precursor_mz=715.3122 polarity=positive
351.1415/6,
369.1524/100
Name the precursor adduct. [2M+Na]+. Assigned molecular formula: C15H21F3N4O2. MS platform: Bruker timsTOF Pro 2. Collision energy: 20/40/60 eV combined. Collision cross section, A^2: 254.2.
